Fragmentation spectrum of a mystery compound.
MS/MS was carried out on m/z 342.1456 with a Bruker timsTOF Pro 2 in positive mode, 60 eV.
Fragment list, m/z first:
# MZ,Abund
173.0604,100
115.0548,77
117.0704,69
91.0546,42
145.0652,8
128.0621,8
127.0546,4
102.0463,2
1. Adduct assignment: [M+H]+
2. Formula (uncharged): C18H19N3O4
3. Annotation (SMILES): Cc1nnc(C2COCCN2C(=O)c2oc3c(C)cccc3c2C)o1
